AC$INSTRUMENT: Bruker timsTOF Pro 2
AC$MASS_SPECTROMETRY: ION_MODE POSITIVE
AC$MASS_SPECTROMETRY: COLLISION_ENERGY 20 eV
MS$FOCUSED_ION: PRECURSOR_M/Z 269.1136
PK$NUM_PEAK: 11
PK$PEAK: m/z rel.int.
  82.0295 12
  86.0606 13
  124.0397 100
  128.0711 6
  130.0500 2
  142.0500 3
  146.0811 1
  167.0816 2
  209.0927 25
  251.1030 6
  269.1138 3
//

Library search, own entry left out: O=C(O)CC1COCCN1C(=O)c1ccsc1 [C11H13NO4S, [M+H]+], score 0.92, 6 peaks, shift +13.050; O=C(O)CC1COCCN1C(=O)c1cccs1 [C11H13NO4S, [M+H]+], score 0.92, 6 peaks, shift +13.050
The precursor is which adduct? [M+H]+
Which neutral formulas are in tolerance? C8H12F4N6 (+1.4 ppm), C12H16N2O5 (+1.5 ppm), C9H17FN2O6 (-2.8 ppm), C7H17ClN6O3 (+4.7 ppm); 22 CHNOPSFCl formulas within 10 ppm
Identify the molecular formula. C12H16N2O5
Interpreted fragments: 209.0927 C10H13N2O3+, 124.0397 C6H6NO2+, 86.0606 C4H8NO+
Please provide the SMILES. Cc1noc(C)c1C(=O)N1CCOCC1CC(=O)O
